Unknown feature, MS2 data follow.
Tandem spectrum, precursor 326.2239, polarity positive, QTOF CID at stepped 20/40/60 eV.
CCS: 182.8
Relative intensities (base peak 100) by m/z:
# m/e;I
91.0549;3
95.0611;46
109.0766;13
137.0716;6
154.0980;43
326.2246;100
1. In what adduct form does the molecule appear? [M+H]+
2. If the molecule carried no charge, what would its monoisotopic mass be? 325.2154
3. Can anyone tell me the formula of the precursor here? C20H28N3O+
4. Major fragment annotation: 154.0980 C7H12N3O+; 137.0716 C7H9N2O+; 109.0766 C6H9N2+; 95.0611 C5H7N2+; 91.0549 C7H7+
5. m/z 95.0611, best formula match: C5H7N2+
6. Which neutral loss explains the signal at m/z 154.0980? C13H16
7. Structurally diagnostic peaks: 91.0549 = benzyl/tropylium
8. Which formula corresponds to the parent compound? C20H27N3O
9. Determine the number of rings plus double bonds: 9
10. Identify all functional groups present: amide; benzene ring; imidazole
11. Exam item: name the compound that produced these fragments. N-(1-benzylcyclohexyl)-3-(1-methyl-1H-imidazol-5-yl)propanamide
12. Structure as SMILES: Cn1cncc1CCC(=O)NC1(Cc2ccccc2)CCCCC1
